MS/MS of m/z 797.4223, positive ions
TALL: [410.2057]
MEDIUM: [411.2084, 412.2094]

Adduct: [2M+Na]+
Formula: C21H29N3O4
Fragments: 410.2057 C21H29N3NaO4+
Instrument: Bruker timsTOF Pro 2
Collision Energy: 20 eV
Ccs: 268.4
